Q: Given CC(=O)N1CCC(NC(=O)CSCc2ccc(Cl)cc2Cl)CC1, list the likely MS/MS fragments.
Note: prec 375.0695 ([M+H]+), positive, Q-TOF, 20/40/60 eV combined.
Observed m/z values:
peak_list = {84.081: (119, "C5H10N+"), 123.000: (70, "C7H4Cl+"), 126.092: (110, "C7H12NO+"), 143.118: (91, "C7H15N2O+"), 158.977: (999, "C7H5Cl2+"), 375.070: (291, "C16H21Cl2N2O2S+")}
